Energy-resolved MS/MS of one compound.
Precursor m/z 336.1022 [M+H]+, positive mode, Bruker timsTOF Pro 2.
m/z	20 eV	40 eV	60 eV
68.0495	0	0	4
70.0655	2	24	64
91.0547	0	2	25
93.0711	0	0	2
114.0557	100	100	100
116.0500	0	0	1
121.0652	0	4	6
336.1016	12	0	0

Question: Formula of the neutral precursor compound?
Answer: C15H17N3O4S
Question: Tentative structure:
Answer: COc1ccccc1Cc1nnc(SCCN2CCOC2=O)o1
